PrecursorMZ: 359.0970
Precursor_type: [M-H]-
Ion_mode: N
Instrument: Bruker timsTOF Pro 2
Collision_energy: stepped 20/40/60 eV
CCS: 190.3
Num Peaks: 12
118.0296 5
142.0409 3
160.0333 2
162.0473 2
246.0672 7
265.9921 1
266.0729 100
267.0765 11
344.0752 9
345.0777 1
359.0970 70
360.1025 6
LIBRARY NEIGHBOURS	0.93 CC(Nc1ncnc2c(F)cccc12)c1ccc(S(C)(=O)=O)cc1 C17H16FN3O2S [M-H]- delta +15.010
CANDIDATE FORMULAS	C12H20N6O3S2 (+1.2 ppm), C19H20O5S (+3.1 ppm), C17H17FN4O2S (-3.7 ppm), C10H11F3N10O2 (+6.7 ppm); 110 CHNOPSFCl formulas within 10 ppm
FORMULA	C17H17FN4O2S
NEUTRAL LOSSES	CH3 (a methyl radical) to 344.0752
GROUPS	sulfonamide, benzene ring, pyrimidine, aryl fluoride
SMILES	CNS(=O)(=O)c1ccc(C(C)Nc2ncnc3c(F)cccc23)cc1
NAME	4-{1-[(8-fluoroquinazolin-4-yl)amino]ethyl}-N-methylbenzene-1-sulfonamide
